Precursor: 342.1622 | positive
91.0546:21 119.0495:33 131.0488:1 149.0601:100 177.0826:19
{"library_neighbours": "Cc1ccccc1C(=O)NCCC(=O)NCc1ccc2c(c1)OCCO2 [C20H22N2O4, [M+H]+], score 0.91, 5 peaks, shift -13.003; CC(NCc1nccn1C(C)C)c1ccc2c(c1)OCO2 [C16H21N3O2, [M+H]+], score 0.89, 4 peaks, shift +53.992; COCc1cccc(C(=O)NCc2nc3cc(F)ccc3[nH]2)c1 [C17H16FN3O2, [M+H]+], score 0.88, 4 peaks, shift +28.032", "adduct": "[M+H]+", "formula": "C19H20FN3O2", "fragments": "177.0826 C10H10FN2+; 149.0601 C9H9O2+; 119.0495 C8H7O+; 91.0546 C7H7+", "smiles": "CCn1c(CNC(C)c2ccc3c(c2)OCO3)nc2cc(F)ccc21", "instrument": "Bruker timsTOF Pro 2", "collision_energy": "40 eV", "ccs": "171.3"}
